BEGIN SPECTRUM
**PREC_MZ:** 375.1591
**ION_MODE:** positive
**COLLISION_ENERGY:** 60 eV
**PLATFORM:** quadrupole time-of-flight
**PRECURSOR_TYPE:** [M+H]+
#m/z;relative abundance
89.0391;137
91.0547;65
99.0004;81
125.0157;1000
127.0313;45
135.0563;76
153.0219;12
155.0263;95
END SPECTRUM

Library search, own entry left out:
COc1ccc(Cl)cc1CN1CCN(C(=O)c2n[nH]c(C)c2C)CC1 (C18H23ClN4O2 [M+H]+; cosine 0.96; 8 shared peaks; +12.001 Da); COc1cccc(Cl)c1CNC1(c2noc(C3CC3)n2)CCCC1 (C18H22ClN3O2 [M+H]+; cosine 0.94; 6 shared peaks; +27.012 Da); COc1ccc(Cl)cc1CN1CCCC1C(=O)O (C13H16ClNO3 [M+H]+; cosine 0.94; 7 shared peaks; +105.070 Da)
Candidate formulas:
C19H23ClN4O2 (+2.3 ppm), C17H27FN2O2S2 (+5.4 ppm), C18H24F2O6 (-6.1 ppm); 102 CHNOPSFCl formulas within 10 ppm
Chemical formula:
C19H23ClN4O2
MS2 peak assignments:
155.0263 C8H8ClO+; 125.0157 C7H6Cl+; 89.0391 C7H5+
Neutral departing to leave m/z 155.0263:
C11H16N4O
Signature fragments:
125.0157 = chlorobenzyl; 91.0547 = benzyl/tropylium
Best-matching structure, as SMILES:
COc1ccc(Cl)cc1CN1CCN(C(=O)c2n[nH]c3c2CCC3)CC1
